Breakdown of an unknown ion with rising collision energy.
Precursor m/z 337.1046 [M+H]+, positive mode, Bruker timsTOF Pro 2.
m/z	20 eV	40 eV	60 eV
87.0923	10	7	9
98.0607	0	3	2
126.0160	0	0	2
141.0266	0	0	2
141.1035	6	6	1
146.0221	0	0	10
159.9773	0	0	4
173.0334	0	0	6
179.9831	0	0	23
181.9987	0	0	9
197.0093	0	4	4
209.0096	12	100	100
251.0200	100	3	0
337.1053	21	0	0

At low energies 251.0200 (C9H7ClF3N2O+) dominates the spectrum; 209.0096 (C7H5ClF3N2+) does so at high energies.
Which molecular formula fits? C13H16ClF3N4O. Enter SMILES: C(=O)(CCNc1ncc(C(F)(F)F)cc1Cl)N1CCNCC1. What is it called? 3-{[3-chloro-5-(trifluoromethyl)pyridin-2-yl]amino}-1-(piperazin-1-yl)propan-1-one.
